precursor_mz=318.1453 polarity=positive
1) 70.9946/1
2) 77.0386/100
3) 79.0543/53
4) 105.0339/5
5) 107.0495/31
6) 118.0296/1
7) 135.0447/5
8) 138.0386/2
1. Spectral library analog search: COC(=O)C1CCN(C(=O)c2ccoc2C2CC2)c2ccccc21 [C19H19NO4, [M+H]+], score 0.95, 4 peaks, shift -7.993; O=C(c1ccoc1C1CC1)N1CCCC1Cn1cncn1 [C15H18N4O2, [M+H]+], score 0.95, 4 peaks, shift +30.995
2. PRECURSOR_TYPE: [M+H]+
3. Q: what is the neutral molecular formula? C16H19N3O4
4. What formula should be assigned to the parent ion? C16H20N3O4+
5. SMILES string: Cn1cc(OC2COCC2NC(=O)c2ccoc2C2CC2)cn1
6. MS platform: Bruker timsTOF Pro 2
7. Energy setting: 60 eV
8. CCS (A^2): 169.7
